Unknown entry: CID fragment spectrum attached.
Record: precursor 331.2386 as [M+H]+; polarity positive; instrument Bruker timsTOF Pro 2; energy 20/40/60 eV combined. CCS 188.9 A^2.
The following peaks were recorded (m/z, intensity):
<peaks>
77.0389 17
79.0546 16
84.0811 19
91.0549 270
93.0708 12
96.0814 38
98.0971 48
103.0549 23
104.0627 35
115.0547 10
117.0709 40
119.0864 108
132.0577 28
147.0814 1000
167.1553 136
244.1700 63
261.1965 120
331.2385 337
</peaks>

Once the [M+H]+ adduct is accounted for, M = 331.2386 - 1.0073 = 330.2313 Da.
We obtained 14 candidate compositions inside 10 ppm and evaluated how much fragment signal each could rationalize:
C20H30N2O2 +1.8 ppm, 100%
C15H31ClN6 +4.4 ppm, 65%
C16H26N8 +9.9 ppm, 48%
Top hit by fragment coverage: C20H30N2O2 [+1.8 ppm, RDBE 7]
Diagnostic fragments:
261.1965 C16H25N2O+, loss of C4H6O
167.1553 C10H19N2+, loss of C10H12O2
147.0814 C10H11O+, loss of C10H20N2O
119.0864 C9H11+, loss of C11H20N2O2
91.0549 C7H7+, loss of C13H24N2O2; benzyl/tropylium
Final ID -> CC(C)C(=O)NCC1CCCN(C(=O)c2ccc(C(C)C)cc2)C1 | C20H30N2O2
